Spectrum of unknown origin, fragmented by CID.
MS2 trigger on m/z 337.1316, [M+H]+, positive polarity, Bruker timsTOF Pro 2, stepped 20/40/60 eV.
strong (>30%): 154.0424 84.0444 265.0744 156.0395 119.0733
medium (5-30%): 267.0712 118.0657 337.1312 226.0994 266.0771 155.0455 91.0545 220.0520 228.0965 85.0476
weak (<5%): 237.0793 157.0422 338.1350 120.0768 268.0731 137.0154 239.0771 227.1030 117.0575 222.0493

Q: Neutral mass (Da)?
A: 336.1241
Q: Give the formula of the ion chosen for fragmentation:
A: C17H22ClN2O3+
Q: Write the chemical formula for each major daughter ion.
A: 265.0744 C13H14ClN2O2+, 154.0424 C8H9ClN+, 84.0444 C4H6NO+
Q: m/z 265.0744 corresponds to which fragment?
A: C13H14ClN2O2+
Q: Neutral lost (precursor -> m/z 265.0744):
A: C4H8O
Q: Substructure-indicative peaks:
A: 91.0545 = benzyl/tropylium
Q: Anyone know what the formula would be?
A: C17H21ClN2O3
Q: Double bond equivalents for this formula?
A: 8
Q: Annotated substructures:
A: amide; lactam; benzene ring; morpholine; aryl chloride
Q: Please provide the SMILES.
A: CC1(C)COC(c2cccc(Cl)c2)CN1C(=O)C1CCC(=O)N1
Q: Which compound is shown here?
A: (5S)-5-[2-(3-chlorophenyl)-5,5-dimethylmorpholine-4-carbonyl]pyrrolidin-2-one
